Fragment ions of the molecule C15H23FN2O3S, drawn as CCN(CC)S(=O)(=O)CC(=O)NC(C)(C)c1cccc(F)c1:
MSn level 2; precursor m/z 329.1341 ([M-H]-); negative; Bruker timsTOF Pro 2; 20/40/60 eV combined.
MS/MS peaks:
pico 63.9628 intens. 17 = O2S-; pico 78.9861 intens. 71 = CH3O2S-; pico 95.0290 intens. 3; pico 107.0049 intens. 9; pico 118.9683 intens. 7 = C2HNO3S-; pico 122.0287 intens. 67 = C3H8NO2S-; pico 150.0592 intens. 81 = C5H12NO2S-; pico 208.0783 intens. 100; pico 256.0458 intens. 14 = C11H11FNO3S-; pico 329.1344 intens. 28 = C15H22FN2O3S-
